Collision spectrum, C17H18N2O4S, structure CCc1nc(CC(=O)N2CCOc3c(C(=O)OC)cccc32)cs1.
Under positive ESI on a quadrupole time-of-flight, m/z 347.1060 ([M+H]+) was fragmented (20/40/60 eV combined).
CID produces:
70.996 176
126.038 999
134.060 33
154.033 428
162.055 428
194.082 252
315.080 145
347.107 300
